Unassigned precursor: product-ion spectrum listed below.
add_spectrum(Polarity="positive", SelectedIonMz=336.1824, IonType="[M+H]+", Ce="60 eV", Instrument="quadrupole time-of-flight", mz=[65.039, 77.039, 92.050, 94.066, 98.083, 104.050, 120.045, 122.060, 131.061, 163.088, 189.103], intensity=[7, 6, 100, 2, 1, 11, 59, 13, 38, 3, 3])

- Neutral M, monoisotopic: 335.1746
- Precursor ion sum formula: C19H22N5O+
- Identify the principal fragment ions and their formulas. 189.103 C11H13N2O+, 131.061 C8H7N2+, 122.060 C7H8NO+, 120.045 C7H6NO+, 104.050 C7H6N+, 92.050 C6H6N+, 77.039 C6H5+, 65.039 C5H5+
- Interpret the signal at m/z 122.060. C7H8NO+
- m/z 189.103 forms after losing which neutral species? C8H9N3
- List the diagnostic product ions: 77.039 = phenyl
- Determine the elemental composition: C19H21N5O
- Ring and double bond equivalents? 12
- Predicted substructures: amide; tertiary amine; benzene ring; pyridine; piperazine; imidazole
- Structure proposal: Cc1cncc(C(=O)N2CCN(Cc3nc4ccccc4[nH]3)CC2)c1
- Substance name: 2-{[4-(5-methylpyridine-3-carbonyl)piperazin-1-yl]methyl}-1H-1,3-benzodiazole
